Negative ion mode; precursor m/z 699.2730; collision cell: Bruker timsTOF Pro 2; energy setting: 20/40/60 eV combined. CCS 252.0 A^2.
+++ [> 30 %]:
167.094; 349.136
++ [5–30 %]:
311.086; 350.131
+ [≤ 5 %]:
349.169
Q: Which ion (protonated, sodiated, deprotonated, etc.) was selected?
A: [2M-H]-
Q: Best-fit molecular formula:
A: C16H22N4O3S
